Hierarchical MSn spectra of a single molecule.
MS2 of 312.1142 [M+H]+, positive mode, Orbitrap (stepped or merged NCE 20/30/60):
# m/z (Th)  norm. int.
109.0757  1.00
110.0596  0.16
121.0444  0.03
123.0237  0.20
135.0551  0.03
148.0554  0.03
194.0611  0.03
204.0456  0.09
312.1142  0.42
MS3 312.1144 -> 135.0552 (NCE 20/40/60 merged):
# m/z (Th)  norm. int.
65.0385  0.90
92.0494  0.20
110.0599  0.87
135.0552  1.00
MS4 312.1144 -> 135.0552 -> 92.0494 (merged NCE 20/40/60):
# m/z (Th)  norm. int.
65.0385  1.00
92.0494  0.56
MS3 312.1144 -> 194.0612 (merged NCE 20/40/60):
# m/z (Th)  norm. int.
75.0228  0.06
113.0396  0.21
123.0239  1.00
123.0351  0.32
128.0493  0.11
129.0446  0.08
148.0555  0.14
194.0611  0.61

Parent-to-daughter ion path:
C17H15FN3O2+ -(C10H8FNO)-> C7H7N2O+ -(CHNO)-> C6H6N+
Q: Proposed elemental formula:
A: C17H14FN3O2
Q: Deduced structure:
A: O=C(Cc1cc(-c2ccccc2F)on1)Nc1ncccc1C
